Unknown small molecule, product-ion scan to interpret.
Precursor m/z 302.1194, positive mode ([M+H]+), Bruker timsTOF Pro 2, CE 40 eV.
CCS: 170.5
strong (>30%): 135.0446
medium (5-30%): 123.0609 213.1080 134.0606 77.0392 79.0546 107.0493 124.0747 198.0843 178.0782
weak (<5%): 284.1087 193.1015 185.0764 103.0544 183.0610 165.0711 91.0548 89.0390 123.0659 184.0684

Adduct [M+H]+ -> M = 302.1194 - 1.0073 = 301.1121 Da
How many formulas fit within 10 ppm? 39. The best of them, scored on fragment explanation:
C17H16FNO3 +2.3 ppm, 96%
C11H17FN5O2P +5.8 ppm, 99%
C10H13F2N7O2 +7.5 ppm, 96%
Product-ion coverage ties C17H16FNO3 with C11H17FN5O2P; formula assigned as C17H16FNO3 (+2.3 ppm, RDBE 10).
Which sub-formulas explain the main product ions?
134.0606 C8H8NO+, loss of C9H9FO2
124.0747 C7H10NO+, loss of C10H7FO2
123.0609 C8H8F+, loss of C9H9NO3
107.0493 C7H7O+, loss of C10H10FNO2
79.0546 C6H7+, loss of C11H10FNO3
With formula C17H16FNO3, the structure that explains the spectrum is CC(C(=O)NCc1cccc(C(=O)O)c1)c1ccccc1F.
